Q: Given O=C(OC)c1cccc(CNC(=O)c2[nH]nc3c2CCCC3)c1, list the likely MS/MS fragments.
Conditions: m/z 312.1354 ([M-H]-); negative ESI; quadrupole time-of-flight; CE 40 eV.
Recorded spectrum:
93.046 7 C5H5N2-
117.046 3 C7H5N2-
119.062 54 C7H7N2-
121.078 100 C7H9N2-
135.046 3 C8H7O2-
190.053 2 C10H8NO3-
CCS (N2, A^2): 184.7
